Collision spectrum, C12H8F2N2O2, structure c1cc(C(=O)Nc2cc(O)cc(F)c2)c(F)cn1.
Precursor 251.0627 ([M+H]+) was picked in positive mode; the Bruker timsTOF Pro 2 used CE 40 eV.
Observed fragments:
STRONG [>30%]: [98.041]
MEDIUM [5-30%]: [78.035 97.033 155.061 203.063 213.046 [C12H6FN2O+] 231.057 [C12H8FN2O2+]]
WEAK [<5%]: [71.030 96.025 [C5H3FN+] 114.036 154.031 [C7H5FNO2+] 183.056 185.052 211.051 [C12H7N2O2+]]
